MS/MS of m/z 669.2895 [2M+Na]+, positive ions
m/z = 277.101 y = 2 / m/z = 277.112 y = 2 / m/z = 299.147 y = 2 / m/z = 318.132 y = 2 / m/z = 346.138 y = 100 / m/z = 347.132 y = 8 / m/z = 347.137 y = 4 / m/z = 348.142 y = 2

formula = C16H17N7O
smiles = n1cccn1-c1ccnc(C(=O)N2CCCC2Cn2ccnn2)c1
name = 4-(1H-pyrazol-1-yl)-2-[(2S)-2-[(1H-1,2,3-triazol-1-yl)methyl]pyrrolidine-1-carbonyl]pyridine
instrument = Bruker timsTOF Pro 2
collision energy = 40 eV
ccs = 246.1
